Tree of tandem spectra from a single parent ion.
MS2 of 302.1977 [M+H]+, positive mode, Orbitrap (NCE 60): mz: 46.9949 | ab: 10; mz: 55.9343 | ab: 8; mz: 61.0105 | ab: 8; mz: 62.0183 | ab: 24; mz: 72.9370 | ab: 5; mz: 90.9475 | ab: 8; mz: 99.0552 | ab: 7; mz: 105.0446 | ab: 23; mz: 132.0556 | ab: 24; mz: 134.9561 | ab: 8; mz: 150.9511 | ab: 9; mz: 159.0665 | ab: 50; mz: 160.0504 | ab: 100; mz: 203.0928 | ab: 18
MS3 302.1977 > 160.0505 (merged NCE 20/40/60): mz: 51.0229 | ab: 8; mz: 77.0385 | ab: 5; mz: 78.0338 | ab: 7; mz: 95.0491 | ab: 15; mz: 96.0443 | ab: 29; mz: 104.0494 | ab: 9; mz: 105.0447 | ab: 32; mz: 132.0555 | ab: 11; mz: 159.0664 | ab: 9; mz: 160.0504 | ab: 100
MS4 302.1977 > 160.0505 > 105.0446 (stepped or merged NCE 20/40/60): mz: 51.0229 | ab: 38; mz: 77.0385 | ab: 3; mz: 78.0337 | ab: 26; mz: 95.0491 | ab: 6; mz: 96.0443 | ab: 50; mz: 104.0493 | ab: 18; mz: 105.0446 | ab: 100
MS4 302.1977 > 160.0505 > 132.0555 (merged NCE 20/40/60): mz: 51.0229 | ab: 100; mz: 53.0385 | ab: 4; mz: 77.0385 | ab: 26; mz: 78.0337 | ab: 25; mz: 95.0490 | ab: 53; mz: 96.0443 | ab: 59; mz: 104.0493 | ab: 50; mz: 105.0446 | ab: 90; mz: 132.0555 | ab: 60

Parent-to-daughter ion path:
C16H24N5O+ -(C8H18N2)-> C8H6N3O+ -(C2HNO)-> C6H5N2+
C16H24N5O+ -(C8H18N2)-> C8H6N3O+ -(CO)-> C7H6N3+
1. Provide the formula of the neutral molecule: C16H23N5O
2. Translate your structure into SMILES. c1cccn2nc(N)c(C(=O)NCCN3CCCC(C)C3)c12
